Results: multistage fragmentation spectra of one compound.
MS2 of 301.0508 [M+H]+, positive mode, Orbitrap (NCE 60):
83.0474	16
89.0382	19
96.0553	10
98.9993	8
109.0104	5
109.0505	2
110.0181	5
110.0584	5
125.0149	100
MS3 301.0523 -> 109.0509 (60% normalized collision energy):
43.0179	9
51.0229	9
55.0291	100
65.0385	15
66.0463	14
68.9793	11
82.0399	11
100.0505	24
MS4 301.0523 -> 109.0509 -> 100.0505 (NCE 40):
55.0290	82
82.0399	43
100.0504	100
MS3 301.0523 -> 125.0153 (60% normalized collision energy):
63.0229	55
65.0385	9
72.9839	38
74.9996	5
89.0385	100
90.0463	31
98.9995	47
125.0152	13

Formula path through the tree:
C11H14ClN4O2S+ -(C7H9ClO2S)-> C4H5N4+
C11H14ClN4O2S+ -(C4H8N4O2S)-> C7H6Cl+
{"formula": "C11H13ClN4O2S", "smiles": "Cc1ccc(Cl)cc1S(=O)(=O)NCCc1ncn[nH]1"}
